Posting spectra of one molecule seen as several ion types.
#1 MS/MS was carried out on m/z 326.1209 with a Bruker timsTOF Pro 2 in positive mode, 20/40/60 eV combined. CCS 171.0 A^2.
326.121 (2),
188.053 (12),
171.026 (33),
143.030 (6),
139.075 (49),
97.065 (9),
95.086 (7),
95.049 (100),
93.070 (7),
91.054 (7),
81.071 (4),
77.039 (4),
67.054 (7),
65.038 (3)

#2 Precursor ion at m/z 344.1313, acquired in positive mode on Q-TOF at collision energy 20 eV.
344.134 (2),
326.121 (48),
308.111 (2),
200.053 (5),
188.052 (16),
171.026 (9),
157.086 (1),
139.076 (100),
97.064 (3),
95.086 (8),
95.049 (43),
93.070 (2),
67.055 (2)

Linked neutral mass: 343.1242 from 326.1209 as [M+H-H2O]+, 343.1240 from 344.1313 as [M+H]+
FORMULA	C16H19F2NO5
FRAGMENTS	from the [M+H-H2O]+ precursor, 188.053 C8H8F2NO2+, 171.026 C8H5F2O2+, 139.075 C8H11O2+, 97.065 C6H9O+, 95.049 C6H7O+
SMILES	COc1ccc(F)c(C(=O)NCC(C(=O)O)C2CCOCC2)c1F
NAME	3-[(2,6-difluoro-3-methoxyphenyl)formamido]-2-(oxan-4-yl)propanoic acid
